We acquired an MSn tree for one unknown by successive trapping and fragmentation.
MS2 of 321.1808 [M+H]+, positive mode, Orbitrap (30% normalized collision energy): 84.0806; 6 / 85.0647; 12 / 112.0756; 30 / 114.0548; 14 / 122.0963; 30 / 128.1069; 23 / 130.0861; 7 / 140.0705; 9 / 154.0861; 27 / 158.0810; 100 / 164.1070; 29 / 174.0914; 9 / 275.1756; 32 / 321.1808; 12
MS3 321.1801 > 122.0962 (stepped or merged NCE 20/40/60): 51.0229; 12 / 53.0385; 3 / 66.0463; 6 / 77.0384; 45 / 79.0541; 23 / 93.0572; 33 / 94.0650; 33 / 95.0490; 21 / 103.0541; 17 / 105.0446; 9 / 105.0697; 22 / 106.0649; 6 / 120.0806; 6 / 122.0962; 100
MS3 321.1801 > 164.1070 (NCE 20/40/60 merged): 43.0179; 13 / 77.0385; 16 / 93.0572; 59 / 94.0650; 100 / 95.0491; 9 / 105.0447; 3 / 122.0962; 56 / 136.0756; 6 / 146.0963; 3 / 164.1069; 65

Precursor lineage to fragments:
C17H25N2O4+ -(C9H13NO4)-> C8H12N+
C17H25N2O4+ -(C7H11NO3)-> C10H14NO+
- Which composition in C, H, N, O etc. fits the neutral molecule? C17H24N2O4
- Identify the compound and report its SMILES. CCc1ccccc1NC(=O)CC(NCC1CCCO1)C(=O)O
